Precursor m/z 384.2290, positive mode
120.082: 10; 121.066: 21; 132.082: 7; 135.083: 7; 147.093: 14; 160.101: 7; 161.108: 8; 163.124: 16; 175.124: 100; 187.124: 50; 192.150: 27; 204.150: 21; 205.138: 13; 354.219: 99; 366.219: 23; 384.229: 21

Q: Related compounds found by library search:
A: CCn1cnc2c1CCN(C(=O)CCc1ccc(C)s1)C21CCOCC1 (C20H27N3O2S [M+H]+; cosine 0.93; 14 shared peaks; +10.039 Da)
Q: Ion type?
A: [M+H]+
Q: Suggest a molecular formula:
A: C22H29N3O3
Q: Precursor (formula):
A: C22H30N3O3+
Q: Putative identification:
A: 1-{1-ethyl-1,5,6,7-tetrahydrospiro[imidazo[4,5-c]pyridine-4,4'-oxan]-5-yl}-3-(2-methoxyphenyl)propan-1-one
Q: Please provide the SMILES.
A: CCn1cnc2c1CCN(C(=O)CCc1ccccc1OC)C21CCOCC1
Q: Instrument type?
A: Bruker timsTOF Pro 2
Q: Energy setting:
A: 40 eV
Q: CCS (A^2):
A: 190.5
